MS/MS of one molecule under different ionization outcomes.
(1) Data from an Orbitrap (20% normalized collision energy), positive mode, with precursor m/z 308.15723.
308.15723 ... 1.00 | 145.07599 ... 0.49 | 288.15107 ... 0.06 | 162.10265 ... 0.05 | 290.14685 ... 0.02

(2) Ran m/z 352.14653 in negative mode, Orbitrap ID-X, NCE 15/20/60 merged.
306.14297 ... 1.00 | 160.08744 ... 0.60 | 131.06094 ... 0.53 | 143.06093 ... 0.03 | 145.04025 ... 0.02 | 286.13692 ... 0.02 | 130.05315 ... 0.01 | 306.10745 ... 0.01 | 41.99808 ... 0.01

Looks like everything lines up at 307.1500 from 308.15723 as [M+H]+; 307.1483 from 352.14653 as [M+HCOO]- neutral.
{"formula": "C16H19F2N3O", "fragments": "from the [M+HCOO]- precursor, 160.08744 C9H10N3-, 131.06094 C8H7N2-", "smiles": "O=C(NCCc1nc2ccccc2[nH]1)C1CCCC(F)(F)C1"}
